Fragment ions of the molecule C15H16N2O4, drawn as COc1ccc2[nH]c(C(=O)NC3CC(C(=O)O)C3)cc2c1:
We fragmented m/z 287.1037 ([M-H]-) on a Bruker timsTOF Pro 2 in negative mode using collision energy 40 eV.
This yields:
131.0374 100 C8H5NO-
228.0900 41 C13H12N2O2-
174.0433 25 C9H6N2O2-
200.0588 24 C11H8N2O2-
272.0794 5 C14H12N2O4-
185.0850 4 C12H11NO-
199.0518 4 C11H7N2O2-
189.0677 3 C10H9N2O2-
158.0236 3 C9H4NO2-
CCS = 177.1
